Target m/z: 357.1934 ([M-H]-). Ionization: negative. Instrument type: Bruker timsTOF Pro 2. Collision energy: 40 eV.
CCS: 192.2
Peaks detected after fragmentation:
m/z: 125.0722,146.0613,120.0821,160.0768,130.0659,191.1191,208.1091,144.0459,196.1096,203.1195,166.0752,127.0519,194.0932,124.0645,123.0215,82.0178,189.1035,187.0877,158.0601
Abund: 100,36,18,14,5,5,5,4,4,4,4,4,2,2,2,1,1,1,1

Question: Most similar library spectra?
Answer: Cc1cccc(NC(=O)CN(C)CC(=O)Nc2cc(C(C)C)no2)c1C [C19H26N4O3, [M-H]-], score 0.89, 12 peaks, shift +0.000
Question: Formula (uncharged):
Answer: C19H26N4O3
Question: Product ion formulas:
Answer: 160.0768 C10H10NO-, 146.0613 C9H8NO-, 130.0659 C9H8N-, 125.0722 C6H9N2O-, 120.0821 C8H10N-
Question: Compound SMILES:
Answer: CCc1ccccc1NC(=O)CN(C)CC(=O)Nc1cc(C(C)C)no1
